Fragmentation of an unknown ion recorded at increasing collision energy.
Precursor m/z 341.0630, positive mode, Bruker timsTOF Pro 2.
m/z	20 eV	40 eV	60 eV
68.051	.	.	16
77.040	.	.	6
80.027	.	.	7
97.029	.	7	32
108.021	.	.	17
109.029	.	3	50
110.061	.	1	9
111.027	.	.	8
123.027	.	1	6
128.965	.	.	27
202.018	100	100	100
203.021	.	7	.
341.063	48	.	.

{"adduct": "[M+H]+", "fragments": "202.018 C7H8NO4S+, 109.029 C6H5O2+, 108.021 C6H4O2+, 68.051 C4H6N+", "formula": "C14H16N2O4S2", "name": "N,5-dimethyl-4-{4H,5H,6H,7H-thieno[3,2-c]pyridine-5-carbonyl}furan-2-sulfonamide", "smiles": "CNS(=O)(=O)c1cc(C(=O)N2CCc3sccc3C2)c(C)o1"}
